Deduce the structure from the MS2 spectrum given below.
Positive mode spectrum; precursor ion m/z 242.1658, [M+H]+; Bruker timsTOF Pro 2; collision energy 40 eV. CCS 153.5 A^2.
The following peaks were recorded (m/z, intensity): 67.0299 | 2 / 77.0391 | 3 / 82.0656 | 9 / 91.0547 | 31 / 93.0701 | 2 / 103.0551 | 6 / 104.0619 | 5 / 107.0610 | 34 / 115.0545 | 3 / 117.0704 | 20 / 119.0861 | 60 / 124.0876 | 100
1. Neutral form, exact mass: 241.1579
2. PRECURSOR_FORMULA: C15H20N3+
3. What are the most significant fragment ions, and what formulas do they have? 124.0876 C6H10N3+; 119.0861 C9H11+; 107.0610 C6H7N2+
4. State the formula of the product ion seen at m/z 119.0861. C9H11+
5. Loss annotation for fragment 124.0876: C9H10
6. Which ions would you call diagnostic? 91.0547 = benzyl/tropylium; 77.0391 = phenyl
7. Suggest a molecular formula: C15H19N3
8. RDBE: 8
9. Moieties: aniline nitrogen, benzene ring, pyrimidine
10. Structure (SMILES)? Cc1cc(C)nc(NC(C)c2ccccc2C)n1
